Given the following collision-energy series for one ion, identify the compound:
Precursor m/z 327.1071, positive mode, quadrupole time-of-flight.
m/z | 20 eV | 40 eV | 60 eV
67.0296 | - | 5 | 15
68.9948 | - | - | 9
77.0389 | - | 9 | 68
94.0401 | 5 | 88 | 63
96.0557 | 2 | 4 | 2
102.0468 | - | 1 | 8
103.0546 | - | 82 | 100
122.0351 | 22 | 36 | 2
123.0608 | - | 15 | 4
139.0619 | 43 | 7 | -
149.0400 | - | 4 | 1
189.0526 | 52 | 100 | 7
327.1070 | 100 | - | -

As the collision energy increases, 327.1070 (C14H14F3N4O2+) gives way to 103.0546 (C8H7+) as the dominant ion.
Question: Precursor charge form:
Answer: [M+H]+
Question: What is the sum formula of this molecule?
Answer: C14H13F3N4O2
Question: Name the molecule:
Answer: 3-amino-N-{1-[4-(trifluoromethoxy)phenyl]ethyl}pyrazine-2-carboxamide
Question: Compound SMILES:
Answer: n1ccnc(N)c1C(=O)NC(C)c1ccc(OC(F)(F)F)cc1
